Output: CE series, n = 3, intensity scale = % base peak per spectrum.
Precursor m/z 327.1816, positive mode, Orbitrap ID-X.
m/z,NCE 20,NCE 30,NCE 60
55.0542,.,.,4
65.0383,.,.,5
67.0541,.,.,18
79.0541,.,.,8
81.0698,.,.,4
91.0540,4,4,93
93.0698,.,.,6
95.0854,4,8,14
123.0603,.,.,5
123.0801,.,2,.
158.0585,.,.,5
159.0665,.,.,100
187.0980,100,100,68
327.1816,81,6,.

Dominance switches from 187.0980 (C10H11N4+) to 159.0665 (C8H7N4+) across the collision energy range.
1. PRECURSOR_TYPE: [M+H]+
2. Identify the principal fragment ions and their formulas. 187.0980 C10H11N4+; 159.0665 C8H7N4+; 95.0854 C7H11+; 91.0540 C7H7+; 67.0541 C5H7+
3. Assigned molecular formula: C18H22N4O2
4. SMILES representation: CCn1c(NC(=O)CCC2CCOCC2)nc2cc(C#N)ccc21
